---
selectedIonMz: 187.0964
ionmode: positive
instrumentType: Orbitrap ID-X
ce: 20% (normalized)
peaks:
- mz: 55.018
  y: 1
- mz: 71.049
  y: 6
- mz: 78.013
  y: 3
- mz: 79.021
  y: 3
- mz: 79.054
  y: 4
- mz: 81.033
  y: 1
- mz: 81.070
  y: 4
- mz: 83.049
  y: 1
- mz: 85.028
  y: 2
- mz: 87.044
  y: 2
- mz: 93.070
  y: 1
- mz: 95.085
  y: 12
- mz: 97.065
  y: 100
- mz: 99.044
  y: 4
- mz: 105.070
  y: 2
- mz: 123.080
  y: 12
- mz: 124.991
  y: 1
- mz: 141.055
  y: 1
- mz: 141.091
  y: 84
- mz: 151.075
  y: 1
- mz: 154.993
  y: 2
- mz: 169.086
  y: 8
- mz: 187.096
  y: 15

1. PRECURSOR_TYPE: [M+H]+
2. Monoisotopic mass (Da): 186.0892
3. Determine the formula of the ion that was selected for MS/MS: C9H15O4+
4. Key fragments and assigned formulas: 169.086 C9H13O3+; 141.091 C8H13O2+; 123.080 C8H11O+; 99.044 C5H7O2+; 97.065 C6H9O+; 95.085 C7H11+; 81.070 C6H9+; 71.049 C4H7O+
5. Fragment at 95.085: C7H11+
6. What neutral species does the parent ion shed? H2O (water) to 169.086, CH2O2 (formic acid (or H2O + CO)) to 141.091, C4H8O2 (C4H8O2) to 99.044
7. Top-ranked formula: C9H14O4
8. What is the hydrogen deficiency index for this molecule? 3
9. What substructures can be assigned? carboxylic acid
10. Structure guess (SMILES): C1COC(C2CCC(C(=O)O)O2)C1
